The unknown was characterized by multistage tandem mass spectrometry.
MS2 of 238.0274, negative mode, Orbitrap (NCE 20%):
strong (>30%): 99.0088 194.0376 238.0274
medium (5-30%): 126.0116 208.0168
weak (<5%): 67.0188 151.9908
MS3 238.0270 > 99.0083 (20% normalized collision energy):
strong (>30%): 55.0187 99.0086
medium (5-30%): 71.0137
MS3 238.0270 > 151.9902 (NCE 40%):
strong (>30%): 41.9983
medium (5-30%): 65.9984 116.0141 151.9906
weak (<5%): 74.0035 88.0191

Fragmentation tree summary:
C11H9ClNO3- -(C7H6ClN)-> C4H3O3-
C11H9ClNO3- -(C4H6O2)-> C7H3ClNO-
adduct: [M-H]-
formula: C11H10ClNO3
smiles: O=C(O)C1CC(=O)N(c2ccc(Cl)cc2)C1
